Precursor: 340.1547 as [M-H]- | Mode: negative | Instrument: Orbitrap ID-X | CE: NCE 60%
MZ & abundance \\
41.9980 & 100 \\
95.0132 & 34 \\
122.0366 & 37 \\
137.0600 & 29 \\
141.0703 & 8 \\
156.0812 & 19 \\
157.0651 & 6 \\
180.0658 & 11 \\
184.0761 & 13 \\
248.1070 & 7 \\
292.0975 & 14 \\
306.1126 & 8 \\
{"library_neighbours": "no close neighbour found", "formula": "C20H23NO4", "fragments": "156.0812 C11H10N-, 137.0600 C8H9O2-, 122.0366 C7H6O2-, 95.0132 C5H3O2-, 41.9980 CNO-", "smiles": "OC1(CNC(=O)c2cc(OC)cc(OC)c2)CCc2ccccc2C1"}
